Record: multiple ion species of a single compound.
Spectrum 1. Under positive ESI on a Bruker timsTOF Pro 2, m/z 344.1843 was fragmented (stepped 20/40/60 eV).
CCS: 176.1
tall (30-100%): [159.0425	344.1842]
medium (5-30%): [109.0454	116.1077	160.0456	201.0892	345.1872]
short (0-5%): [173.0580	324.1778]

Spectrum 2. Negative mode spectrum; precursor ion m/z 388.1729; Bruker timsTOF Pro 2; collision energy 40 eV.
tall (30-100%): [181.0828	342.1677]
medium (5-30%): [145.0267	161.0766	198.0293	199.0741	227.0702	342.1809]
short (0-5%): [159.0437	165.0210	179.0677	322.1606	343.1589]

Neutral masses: 343.1770 from 344.1843 as [M+H]+, 343.1747 from 388.1729 as [M+HCOO]-.
FORMULA: C18H24F3NO2
FRAGMENTS: from the [M+H]+ precursor, 324.1778 C18H24F2NO2+; 201.0892 C11H12F3+; 159.0425 C8H6F3+; 116.1077 C6H14NO+
SMILES: CCC(Cc1ccc(C(F)(F)F)cc1)C(=O)NCC1CCCOC1
NAME: N-[(oxan-3-yl)methyl]-2-{[4-(trifluoromethyl)phenyl]methyl}butanamide
